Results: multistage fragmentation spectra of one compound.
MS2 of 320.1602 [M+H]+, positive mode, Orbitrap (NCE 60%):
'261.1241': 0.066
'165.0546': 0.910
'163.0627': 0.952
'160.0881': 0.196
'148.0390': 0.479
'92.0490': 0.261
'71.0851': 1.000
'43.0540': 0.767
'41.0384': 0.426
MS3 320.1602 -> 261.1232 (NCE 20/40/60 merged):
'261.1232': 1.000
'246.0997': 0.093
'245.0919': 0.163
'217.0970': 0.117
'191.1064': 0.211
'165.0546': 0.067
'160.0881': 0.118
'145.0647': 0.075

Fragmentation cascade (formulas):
C16H22N3O4+ -(C2H5NO)-> C14H17N2O3+
Q: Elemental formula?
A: C16H21N3O4
Q: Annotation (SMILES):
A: CCC(CC)C(=O)Nc1nonc1-c1ccc(OC)c(OC)c1
